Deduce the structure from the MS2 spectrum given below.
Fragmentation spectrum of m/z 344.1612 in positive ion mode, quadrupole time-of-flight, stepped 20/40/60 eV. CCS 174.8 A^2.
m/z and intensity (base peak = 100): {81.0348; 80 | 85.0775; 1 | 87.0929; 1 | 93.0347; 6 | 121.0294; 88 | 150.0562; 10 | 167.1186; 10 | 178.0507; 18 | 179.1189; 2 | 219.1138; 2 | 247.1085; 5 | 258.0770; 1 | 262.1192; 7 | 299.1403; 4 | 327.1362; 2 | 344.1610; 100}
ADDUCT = [M+H]+
FORMULA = C18H21N3O4
SMILES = c1(C(=O)N2CCN(Cc3ccco3)CC2)ccccc1OCC(N)=O
